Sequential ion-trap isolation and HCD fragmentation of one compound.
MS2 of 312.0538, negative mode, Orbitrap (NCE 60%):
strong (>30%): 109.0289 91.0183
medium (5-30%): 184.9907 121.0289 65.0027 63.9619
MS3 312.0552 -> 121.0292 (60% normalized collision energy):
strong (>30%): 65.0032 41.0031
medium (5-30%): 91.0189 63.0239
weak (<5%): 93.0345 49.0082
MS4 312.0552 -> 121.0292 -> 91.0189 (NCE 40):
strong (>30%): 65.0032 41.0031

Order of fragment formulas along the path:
C13H14NO6S- -(C6H9NO4S)-> C7H5O2- -(CH2O)-> C6H3O-
1. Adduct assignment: [M-H]-
2. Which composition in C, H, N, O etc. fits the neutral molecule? C13H15NO6S
3. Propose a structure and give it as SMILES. CC1CCC(C(=O)O)N1S(=O)(=O)c1ccc2c(c1)OCO2
